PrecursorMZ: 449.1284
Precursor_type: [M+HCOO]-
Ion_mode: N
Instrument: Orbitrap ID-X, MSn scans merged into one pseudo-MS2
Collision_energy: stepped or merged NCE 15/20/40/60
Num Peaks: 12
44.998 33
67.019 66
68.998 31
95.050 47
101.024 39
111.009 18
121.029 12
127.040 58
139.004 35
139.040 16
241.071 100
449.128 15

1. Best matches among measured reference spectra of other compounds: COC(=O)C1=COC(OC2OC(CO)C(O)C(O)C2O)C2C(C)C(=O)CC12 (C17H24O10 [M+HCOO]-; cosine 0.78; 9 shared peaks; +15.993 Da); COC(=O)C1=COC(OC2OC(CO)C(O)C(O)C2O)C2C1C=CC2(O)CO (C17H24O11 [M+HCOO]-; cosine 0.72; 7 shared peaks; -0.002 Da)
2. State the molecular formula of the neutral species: C17H24O11
3. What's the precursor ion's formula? C18H25O13-
4. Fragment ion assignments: 241.071 C11H13O6-, 139.004 C6H3O4-, 127.040 C6H7O3-, 101.024 C4H5O3-, 95.050 C6H7O-, 68.998 C3HO2-, 67.019 C4H3O-, 44.998 CHO2-
5. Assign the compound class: Prenol lipids / Terpene glycosides
6. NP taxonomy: Terpenoids / Monoterpenoids / Iridoids monoterpenoids
7. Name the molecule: Hastatoside
8. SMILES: COC(=O)C1=COC(OC2OC(CO)C(O)C(O)C2O)C2C(C)CC(=O)C12O
9. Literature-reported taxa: Verbena officinalis, Penstemon secundiflorus, among others
